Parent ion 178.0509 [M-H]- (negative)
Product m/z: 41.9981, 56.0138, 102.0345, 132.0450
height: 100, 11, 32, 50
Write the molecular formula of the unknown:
C9H9NO3
Which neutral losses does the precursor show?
CH2O2 (formic acid (or H2O + CO)) to 132.0450
Is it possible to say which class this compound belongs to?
Benzoic acids and derivatives
Biosynthetic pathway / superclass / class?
Amino acids and Peptides > Small peptides > Aminoacids
Key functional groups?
carboxylic acid; amide; benzene ring
Which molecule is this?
Hippuric acid
Structure, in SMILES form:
O=C(O)CNC(=O)c1ccccc1
Instrument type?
Orbitrap ID-X
Collision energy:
NCE 60%
